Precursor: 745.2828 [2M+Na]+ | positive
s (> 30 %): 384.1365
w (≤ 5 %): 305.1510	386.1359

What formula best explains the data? C18H23N3O3S
Instrument: Bruker timsTOF Pro 2
Which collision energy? 40 eV
Collision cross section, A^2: 267.2
